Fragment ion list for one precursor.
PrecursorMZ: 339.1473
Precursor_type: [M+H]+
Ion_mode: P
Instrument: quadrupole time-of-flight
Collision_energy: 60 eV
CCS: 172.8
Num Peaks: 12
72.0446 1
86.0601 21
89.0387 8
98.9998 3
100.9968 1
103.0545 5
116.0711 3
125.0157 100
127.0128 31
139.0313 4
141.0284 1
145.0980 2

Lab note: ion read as [M+H]+, so M = 339.1473 - 1.0073 = 338.1400 Da.
Accurate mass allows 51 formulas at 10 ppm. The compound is C17H23ClN2O3 (+0.9 ppm, 7 rings plus double bonds).
The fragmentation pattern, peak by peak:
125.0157 C7H6Cl+, loss of C10H18N2O3; chlorobenzyl
89.0387 C7H5+, loss of C10H19ClN2O3
86.0601 C4H8NO+, loss of C13H16ClNO2
Record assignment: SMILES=CNC(=O)C1CN(C(=O)C(c2cccc(Cl)c2)C(C)C)CCO1; formula=C17H23ClN2O3
